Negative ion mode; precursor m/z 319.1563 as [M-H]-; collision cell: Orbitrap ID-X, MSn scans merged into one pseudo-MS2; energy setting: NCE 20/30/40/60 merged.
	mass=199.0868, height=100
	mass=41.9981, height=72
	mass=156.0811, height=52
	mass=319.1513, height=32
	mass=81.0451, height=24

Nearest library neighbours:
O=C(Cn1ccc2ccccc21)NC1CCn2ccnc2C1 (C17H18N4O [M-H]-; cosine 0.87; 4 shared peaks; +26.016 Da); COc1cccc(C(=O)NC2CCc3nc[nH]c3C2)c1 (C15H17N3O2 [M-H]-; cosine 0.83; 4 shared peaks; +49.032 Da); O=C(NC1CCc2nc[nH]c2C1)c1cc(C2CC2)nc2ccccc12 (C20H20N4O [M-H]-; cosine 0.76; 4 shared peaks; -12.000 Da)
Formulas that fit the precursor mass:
C15H25FO6 (+0.2 ppm), C19H20N4O (-0.4 ppm), C19H28S2 (+1.0 ppm), C11H22ClFN8 (-1.3 ppm), C16H21FN4O2 (-4.0 ppm); 15 CHNOPSFCl formulas within 5 ppm
Give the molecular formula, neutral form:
C19H20N4O
Fragment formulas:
199.0868 C12H11N2O-; 156.0811 C11H10N-; 41.9981 CNO-
Translate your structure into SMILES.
O=C(NCc1cccc2ccccc12)NC1CCn2nccc2C1
